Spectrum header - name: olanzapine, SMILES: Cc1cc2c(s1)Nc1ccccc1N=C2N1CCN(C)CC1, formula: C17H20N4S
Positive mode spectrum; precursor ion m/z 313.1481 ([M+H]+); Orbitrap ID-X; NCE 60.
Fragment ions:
m/z	Relative intensity
198.025	100
256.090	55
169.076	50
213.048	43
84.081	41
180.068	38
42.034	28
186.037	23
